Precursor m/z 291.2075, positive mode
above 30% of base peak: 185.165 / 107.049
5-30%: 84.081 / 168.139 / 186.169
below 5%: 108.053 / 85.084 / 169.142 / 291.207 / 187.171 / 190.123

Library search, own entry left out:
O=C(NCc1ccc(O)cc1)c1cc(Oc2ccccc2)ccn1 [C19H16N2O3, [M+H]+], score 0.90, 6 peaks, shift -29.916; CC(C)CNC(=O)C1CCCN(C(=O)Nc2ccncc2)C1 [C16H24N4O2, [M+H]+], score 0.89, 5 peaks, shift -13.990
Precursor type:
[M+H]+
Candidate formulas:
C14H27FN2O3 (-1.2 ppm), C17H26N2O2 (+2.7 ppm), C14H30N2O2S (-8.9 ppm); 9 CHNOPSFCl formulas within 10 ppm
Molecular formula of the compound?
C17H26N2O2
Formula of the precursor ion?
C17H27N2O2+
Characteristic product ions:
107.049 = hydroxybenzyl
Which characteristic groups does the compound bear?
amide, phenol, secondary amine, benzene ring
Structure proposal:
CC(C)CNC(=O)C1(NCc2ccc(O)cc2)CCCC1
What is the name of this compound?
1-{[(4-hydroxyphenyl)methyl]amino}-N-(2-methylpropyl)cyclopentane-1-carboxamide
Instrument:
Bruker timsTOF Pro 2
Energy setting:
20 eV
Collision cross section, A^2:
177.5
